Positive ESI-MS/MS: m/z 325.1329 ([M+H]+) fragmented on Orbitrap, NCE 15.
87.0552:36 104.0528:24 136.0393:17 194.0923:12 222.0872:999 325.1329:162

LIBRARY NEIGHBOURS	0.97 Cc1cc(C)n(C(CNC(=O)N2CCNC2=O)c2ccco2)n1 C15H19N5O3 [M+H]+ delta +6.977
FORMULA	C14H20N4O3S
FRAGMENTS	222.0872 C10H12N3O3+, 87.0552 C3H7N2O+
SMILES	O=C1NCCN1C(=O)NCC(c1ccco1)N1CCSCC1
